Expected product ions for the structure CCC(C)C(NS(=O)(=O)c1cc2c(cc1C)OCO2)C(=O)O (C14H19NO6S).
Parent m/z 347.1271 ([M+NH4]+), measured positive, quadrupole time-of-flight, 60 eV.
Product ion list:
strong (>30%): 123.0444 [C7H7O2+] 79.0550 [C6H7+] 86.0993 135.0447 [C8H7O2+]
medium (5-30%): 299.1460
